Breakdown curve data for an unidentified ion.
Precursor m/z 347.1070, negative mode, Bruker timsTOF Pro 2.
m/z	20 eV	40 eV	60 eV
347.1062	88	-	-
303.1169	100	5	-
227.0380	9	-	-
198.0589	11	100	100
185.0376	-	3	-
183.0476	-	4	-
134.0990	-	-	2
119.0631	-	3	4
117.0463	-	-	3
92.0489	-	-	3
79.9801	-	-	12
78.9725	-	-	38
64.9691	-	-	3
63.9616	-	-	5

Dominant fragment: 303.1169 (C16H19N2O2S-) at low energy, 198.0589 (C9H12NO2S-) at high energy.
1. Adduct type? [M-H]-
2. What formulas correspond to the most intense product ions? 303.1169 C16H19N2O2S-, 198.0589 C9H12NO2S-, 79.9801 H2NO2S-, 78.9725 HNO2S-
3. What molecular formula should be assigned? C17H20N2O4S
4. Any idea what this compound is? 3-{[(4-methylpyridin-2-yl)methyl]sulfamoyl}-4-(propan-2-yl)benzoic acid
5. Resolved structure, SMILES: Cc1ccnc(CNS(=O)(=O)c2cc(C(=O)O)ccc2C(C)C)c1
